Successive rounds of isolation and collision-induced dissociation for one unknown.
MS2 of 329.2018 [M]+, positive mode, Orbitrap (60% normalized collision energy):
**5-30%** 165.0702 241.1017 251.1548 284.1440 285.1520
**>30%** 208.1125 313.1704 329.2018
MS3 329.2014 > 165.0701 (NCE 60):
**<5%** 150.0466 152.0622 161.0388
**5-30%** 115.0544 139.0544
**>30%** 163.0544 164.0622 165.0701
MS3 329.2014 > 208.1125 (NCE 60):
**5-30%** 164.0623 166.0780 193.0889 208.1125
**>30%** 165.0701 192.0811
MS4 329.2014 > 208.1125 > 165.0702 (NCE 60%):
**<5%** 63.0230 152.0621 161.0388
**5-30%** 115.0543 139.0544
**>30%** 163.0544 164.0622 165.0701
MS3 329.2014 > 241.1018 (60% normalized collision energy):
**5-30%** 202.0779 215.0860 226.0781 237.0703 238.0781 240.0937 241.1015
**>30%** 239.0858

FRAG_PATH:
C23H25N2+ -(C10H16N2)-> C13H9+
C23H25N2+ -(C8H11N)-> C15H14N+ -(C2H5N)-> C13H9+
C23H25N2+ -(C4H12N2)-> C19H13+
formula: C23H25N2+
class: Diphenylmethanes
smiles: CN(C)c1ccc(C(=C2C=CC(=[N+](C)C)C=C2)c2ccccc2)cc1
name: Malachite green cation
